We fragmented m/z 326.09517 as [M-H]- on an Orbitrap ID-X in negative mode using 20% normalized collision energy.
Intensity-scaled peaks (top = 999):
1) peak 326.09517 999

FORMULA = C19H18ClNO2
